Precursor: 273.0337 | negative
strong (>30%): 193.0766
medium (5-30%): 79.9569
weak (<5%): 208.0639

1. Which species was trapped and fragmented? [M-H]-
2. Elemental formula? C13H10N2O3S
3. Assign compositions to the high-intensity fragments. 193.0766 C13H9N2-; 79.9569 O3S-
4. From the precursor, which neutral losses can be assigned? O3S (sulfur trioxide) to 193.0766
5. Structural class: Organoheterocyclic compounds > Benzimidazoles > Phenylbenzimidazoles
6. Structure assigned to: Ensulizole
7. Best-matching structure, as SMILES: O=S(=O)(O)c1ccc2nc(-c3ccccc3)[nH]c2c1
8. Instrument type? Orbitrap ID-X
9. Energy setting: NCE 60
